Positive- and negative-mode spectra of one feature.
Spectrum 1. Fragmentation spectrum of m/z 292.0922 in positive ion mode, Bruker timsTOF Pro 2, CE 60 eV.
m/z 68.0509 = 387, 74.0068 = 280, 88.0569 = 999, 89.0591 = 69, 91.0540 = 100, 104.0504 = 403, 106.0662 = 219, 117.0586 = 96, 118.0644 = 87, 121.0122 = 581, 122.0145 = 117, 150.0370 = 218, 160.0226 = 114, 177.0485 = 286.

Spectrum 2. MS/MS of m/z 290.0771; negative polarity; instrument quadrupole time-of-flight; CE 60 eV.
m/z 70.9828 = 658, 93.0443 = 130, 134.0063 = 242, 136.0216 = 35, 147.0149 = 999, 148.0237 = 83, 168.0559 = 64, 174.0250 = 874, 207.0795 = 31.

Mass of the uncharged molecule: 291.0849 from 292.0922 as [M+H]+; 291.0844 from 290.0771 as [M-H]-.
1. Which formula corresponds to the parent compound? C14H14FN3OS
2. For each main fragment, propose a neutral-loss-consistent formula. from the [M+H]+ precursor, 177.0485 C9H9N2S+; 117.0586 C5H8FNO+; 104.0504 C4H7FNO+; 88.0569 C4H7FN+; 68.0509 C4H6N+
3. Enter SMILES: O=C(Nc1cnc(-c2ccccc2)s1)C1CC(F)CN1
4. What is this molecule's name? (2R,4S)-4-fluoro-N-(2-phenyl-1,3-thiazol-5-yl)pyrrolidine-2-carboxamide
